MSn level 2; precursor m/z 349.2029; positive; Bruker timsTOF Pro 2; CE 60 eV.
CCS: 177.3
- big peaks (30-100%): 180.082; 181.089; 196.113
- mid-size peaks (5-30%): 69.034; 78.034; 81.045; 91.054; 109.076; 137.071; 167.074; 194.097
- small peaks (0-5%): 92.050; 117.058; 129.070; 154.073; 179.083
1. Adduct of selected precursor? [M+H]+
2. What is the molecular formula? C21H24N4O
3. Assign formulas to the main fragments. 196.113 C14H14N+; 194.097 C14H12N+; 181.089 C13H11N+; 180.082 C13H10N+; 137.071 C7H9N2O+; 109.076 C6H9N2+; 81.045 C4H5N2+; 69.034 C4H5O+
4. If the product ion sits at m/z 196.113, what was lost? C7H11N3O
5. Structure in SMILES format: c1cc(CC(NC(=O)CCCn2cccn2)c2ccccn2)ccc1C
